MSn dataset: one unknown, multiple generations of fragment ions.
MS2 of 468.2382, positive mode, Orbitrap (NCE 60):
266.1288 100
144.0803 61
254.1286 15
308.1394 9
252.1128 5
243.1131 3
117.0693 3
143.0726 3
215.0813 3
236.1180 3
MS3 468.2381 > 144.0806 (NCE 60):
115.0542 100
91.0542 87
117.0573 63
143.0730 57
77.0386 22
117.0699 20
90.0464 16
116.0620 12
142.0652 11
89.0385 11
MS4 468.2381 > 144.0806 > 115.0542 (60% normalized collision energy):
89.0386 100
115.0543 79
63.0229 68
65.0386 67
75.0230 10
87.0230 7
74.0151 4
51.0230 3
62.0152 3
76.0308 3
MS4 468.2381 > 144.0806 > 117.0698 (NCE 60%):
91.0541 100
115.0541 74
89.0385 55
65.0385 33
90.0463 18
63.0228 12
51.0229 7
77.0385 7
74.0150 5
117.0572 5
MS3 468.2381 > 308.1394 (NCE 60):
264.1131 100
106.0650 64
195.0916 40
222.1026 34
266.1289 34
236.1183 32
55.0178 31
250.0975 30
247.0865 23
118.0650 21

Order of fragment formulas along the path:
C28H30N5O2+ -(C18H20N4O2)-> C10H10N+ -(CH3N)-> C9H7+
C28H30N5O2+ -(C18H20N4O2)-> C10H10N+ -(CHN)-> C9H9+
C28H30N5O2+ -(C10H12N2)-> C18H18N3O2+
{"adduct": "[M+H]+", "formula": "C28H29N5O2", "smiles": "COc1nc2c(c(C)nn2-c2ccccc2)c(C)c1CCC(=O)NCCc1c[nH]c2ccccc12", "name": "N-[2-(1H-INDOL-3-YL)ETHYL]-3-{6-METHOXY-3,4-DIMETHYL-1-PHENYL-1H-PYRAZOLO[3,4-B]PYRIDIN-5-YL}PROPANAMIDE"}
